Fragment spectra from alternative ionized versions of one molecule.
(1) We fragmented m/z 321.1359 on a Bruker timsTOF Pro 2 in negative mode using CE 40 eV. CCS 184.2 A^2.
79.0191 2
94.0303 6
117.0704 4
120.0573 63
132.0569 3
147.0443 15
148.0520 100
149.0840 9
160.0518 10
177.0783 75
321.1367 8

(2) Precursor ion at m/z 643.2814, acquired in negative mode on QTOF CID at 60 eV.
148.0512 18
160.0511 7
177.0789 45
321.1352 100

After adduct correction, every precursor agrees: 322.1432 from 321.1359 as [M-H]-, 322.1443 from 643.2814 as [2M-H]-.
Q: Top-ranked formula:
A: C18H18N4O2
Q: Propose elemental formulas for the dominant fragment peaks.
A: from the [2M-H]- precursor, 321.1352 C18H17N4O2-; 177.0789 C8H9N4O-; 160.0511 C8H6N3O-; 148.0512 C7H6N3O-
Q: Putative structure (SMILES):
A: O=C(NCCc1nnc(-c2ccco2)[nH]1)C1CC1c1ccccc1
Q: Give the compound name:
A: N-{2-[5-(furan-2-yl)-4H-1,2,4-triazol-3-yl]ethyl}-2-phenylcyclopropane-1-carboxamide
